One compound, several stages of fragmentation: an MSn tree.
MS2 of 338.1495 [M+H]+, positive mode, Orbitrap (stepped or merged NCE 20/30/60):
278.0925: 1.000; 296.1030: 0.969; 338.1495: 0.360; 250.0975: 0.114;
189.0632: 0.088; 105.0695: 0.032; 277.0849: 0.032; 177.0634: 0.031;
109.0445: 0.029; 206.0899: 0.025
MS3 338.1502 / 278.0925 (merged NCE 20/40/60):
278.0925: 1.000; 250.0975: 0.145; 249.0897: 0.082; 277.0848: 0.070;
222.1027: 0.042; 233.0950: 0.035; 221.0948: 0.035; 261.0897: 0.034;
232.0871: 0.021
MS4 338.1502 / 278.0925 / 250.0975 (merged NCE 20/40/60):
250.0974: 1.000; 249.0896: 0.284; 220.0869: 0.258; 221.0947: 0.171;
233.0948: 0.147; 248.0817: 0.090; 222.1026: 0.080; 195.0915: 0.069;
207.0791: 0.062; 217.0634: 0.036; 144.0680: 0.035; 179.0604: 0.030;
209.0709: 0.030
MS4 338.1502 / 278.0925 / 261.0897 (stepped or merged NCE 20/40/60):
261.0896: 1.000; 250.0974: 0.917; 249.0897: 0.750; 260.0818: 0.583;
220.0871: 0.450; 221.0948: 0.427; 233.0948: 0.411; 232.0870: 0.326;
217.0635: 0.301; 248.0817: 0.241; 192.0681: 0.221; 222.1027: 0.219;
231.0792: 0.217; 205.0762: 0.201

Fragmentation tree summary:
C19H20N3O3+, minus C3H8O gives C16H12N3O2+, minus CO gives C15H12N3O+
C19H20N3O3+, minus C3H8O gives C16H12N3O2+, minus HO gives C16H11N3O+
- Chemical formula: C19H19N3O3
- Connectivity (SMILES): Cc1ccc2c(Nc3ccc(O)cc3)c(C(=O)OC(C)C)cnc2n1
- Which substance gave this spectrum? PROPAN-2-YL 4-[(4-HYDROXYPHENYL)AMINO]-7-METHYL-1,8-NAPHTHYRIDINE-3-CARBOXYLATE
